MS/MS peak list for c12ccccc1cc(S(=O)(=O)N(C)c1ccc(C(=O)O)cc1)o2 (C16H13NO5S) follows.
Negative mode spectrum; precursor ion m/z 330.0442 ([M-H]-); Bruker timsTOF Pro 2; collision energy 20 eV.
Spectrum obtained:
117.0349 / 7 [C8H5O-]; 149.0474 / 3; 165.0015 / 25 [C8H5O2S-]; 170.0273 / 3 [C7H8NO2S-]; 180.9962 / 100 [C8H5O3S-]; 222.0956 / 2; 286.0541 / 45 [C15H12NO3S-]; 330.0440 / 70 [C16H12NO5S-]
